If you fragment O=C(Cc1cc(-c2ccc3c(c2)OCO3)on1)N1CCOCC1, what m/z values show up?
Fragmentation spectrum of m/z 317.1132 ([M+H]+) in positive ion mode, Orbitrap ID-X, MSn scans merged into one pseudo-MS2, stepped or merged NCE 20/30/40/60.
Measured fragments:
149.0231,1000 / 317.1132,952 / 65.0385,859 / 89.0385,831 /
230.0448,748 / 172.0392,710 / 70.0286,652 / 147.0438,635 /
88.0753,608 / 202.0497,564 / 116.0493,447 / 220.0605,375 /
42.0338,350 / 63.0228,342 / 68.9970,340 / 121.0282,281
